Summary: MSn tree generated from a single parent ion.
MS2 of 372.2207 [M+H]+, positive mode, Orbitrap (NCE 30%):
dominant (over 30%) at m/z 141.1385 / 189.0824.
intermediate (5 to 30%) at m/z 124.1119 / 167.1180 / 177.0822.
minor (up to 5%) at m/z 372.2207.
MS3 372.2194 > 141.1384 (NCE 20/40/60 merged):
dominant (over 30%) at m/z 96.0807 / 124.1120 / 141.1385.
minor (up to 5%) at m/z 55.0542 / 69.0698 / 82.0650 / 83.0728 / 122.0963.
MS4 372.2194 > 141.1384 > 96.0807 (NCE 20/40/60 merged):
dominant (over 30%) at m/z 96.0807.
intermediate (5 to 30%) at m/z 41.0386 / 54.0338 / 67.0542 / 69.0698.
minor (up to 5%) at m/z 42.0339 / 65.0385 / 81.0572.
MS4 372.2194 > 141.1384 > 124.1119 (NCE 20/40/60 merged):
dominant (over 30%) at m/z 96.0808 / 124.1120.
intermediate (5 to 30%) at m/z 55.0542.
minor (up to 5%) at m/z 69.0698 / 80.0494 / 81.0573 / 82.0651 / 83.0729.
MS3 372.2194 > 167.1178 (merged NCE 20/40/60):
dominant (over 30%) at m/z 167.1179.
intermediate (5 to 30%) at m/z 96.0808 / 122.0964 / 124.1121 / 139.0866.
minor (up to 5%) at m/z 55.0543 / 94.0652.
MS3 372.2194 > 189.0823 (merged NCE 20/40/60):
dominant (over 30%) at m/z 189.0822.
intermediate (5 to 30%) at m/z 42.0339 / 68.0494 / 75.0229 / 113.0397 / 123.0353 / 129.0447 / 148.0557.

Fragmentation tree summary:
C20H27FN5O+ -(C12H10FN3O)-> C8H17N2+ -(C2H7N)-> C6H10N+
C20H27FN5O+ -(C12H10FN3O)-> C8H17N2+ -(H3N)-> C8H14N+
C20H27FN5O+ -(C11H12FN3)-> C9H15N2O+
C20H27FN5O+ -(C9H17N3O)-> C11H10FN2+
{"formula": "C20H26FN5O", "smiles": "n1c(C)c(CNC(=O)NC2CCN3CCCCC23)cn1-c1ccc(F)cc1", "name": "3-{[1-(4-fluorophenyl)-3-methyl-1H-pyrazol-4-yl]methyl}-1-(octahydroindolizin-1-yl)urea"}
